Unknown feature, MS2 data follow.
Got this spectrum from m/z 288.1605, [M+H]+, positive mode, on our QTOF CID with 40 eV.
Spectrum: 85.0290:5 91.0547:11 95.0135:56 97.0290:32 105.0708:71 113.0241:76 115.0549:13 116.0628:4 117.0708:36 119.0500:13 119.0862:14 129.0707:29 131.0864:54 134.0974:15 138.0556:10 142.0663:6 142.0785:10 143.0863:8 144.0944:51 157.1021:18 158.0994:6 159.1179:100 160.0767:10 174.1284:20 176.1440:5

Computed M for [M+H]+: 288.1605 - 1.0073 = 287.1532
Q: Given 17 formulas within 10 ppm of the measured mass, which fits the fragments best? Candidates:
C17H21NO3 +3.8 ppm, 99%
C11H22N5O2P +7.4 ppm, 74%
C10H18FN7O2 +9.1 ppm, 79%
Going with C17H21NO3 here - most fragments fit it, +3.8 ppm off, RDBE 8.
Going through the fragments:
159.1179 C12H15+, loss of C5H7NO3
131.0864 C10H11+, loss of C7H11NO3
113.0241 C5H5O3+, loss of C12H17N
105.0708 C8H9+, loss of C9H13NO3
95.0135 C5H3O2+, loss of C12H19NO
Matched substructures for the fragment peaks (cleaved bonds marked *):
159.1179 *CC(CC(*)C)c1ccccc1C
131.0864 *CC(C*)c1ccccc1C
113.0241 *C(=O)C1(C(=O)O)CC1
105.0708 *C(*)c1ccccc1C
This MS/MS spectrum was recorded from Cc1ccccc1C1CC(C)N(C(=O)C2(C(=O)O)CC2)C1, which has the formula C17H21NO3.
